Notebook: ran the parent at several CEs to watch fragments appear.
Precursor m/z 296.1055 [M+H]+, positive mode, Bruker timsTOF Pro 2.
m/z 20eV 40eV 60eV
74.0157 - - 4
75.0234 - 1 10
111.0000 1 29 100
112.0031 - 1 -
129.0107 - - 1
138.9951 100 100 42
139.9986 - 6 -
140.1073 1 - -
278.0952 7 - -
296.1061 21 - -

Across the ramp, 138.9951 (C7H4ClO+) is the base peak at the low end and 111.0000 (C6H4Cl+) at the high end.
Formula: C15H18ClNO3
Name: 3-[1-(4-chlorobenzoyl)piperidin-3-yl]propanoic acid
Smiles: O=C(O)CCC1CCCN(C(=O)c2ccc(Cl)cc2)C1
